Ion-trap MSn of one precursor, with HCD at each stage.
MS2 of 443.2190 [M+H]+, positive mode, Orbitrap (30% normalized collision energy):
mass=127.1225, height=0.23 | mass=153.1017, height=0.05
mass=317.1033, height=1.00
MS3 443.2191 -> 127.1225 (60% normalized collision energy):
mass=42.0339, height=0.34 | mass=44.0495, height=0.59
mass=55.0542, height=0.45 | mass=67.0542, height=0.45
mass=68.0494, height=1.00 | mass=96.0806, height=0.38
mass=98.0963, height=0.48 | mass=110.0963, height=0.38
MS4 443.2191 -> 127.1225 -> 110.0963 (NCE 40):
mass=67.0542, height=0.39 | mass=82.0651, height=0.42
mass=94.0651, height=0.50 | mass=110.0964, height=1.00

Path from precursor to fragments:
C25H27N6O2+ -(C18H12N4O2)-> C7H15N2+ -(H3N)-> C7H12N+
So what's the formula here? C25H26N6O2. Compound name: Theliatinib. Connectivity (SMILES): C#Cc1cccc(Nc2ncnc3cc(OC)c(NC(=O)N4CC5CCN(C)C5C4)cc23)c1.
